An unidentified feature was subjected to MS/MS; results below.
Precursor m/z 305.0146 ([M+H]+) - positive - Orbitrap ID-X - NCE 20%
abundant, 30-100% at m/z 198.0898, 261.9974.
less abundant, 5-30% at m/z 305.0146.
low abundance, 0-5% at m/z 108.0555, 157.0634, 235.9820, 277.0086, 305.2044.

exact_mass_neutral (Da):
304.0072
What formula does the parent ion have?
C11H10BrN6+
Chemical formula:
C11H9BrN6
IHD?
10
What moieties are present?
benzene ring; pyrazole; aryl bromide
Best-matching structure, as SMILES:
Cc1[nH]ncc1-c1nnnn1-c1ccc(Br)cc1
